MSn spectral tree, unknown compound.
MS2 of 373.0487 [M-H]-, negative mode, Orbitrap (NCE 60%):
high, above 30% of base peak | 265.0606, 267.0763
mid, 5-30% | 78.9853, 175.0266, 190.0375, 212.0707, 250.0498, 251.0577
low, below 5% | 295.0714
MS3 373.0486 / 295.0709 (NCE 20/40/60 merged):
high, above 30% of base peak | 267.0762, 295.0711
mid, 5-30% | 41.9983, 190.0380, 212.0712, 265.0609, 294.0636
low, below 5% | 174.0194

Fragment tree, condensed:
C17H13N2O6S-, minus CH2O2S gives C16H11N2O4-
FORMULA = C17H14N2O6S
CLASS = Benzopyrans / 1-benzopyrans
NAME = Iguratimod
SMILES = CS(=O)(=O)Nc1cc2occ(NC=O)c(=O)c2cc1Oc1ccccc1
